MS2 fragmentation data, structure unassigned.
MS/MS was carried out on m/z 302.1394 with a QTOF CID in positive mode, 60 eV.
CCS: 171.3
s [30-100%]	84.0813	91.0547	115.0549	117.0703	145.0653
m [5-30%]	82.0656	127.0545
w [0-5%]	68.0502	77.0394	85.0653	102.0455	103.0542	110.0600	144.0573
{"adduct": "[M+H]+", "formula": "C17H19NO4", "smiles": "CC(C(=O)N1CCC(C)(C(=O)O)C1)c1cc2ccccc2o1"}
